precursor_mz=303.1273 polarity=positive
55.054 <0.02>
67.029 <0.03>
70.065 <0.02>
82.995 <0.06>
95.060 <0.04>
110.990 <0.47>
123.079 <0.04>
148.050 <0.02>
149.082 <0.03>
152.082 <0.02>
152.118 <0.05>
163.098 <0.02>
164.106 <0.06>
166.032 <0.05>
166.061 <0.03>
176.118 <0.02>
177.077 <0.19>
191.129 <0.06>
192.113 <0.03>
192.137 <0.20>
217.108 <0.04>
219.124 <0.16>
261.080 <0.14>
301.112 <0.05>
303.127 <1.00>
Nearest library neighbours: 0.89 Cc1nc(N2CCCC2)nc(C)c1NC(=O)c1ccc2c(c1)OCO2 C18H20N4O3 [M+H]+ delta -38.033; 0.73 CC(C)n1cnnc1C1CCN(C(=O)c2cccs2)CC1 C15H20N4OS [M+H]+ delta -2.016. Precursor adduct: [M+H]+. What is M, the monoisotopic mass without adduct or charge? 302.1201. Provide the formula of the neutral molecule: C15H18N4OS. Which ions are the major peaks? 261.080 C12H13N4OS+, 219.124 C11H15N4O+, 192.137 C10H16N4+, 177.077 C8H9N4O+, 110.990 C5H3OS+. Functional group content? amide, pyrrolidine, thiophene, pyrimidine. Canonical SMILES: Cc1nc(N2CCCC2)nc(C)c1NC(=O)c1cccs1. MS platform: Orbitrap ID-X, MSn scans merged into one pseudo-MS2. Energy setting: merged NCE 20/40/60.
